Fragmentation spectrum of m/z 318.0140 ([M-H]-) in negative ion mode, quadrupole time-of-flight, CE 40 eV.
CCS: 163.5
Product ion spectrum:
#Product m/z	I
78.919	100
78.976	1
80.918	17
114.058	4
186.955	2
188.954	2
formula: C12H15BrFNO3
fragments: 114.058 C5H8NO2-; 78.919 Br-
smiles: CN(Cc1cc(Br)ccc1F)CC(C)(O)C(=O)O
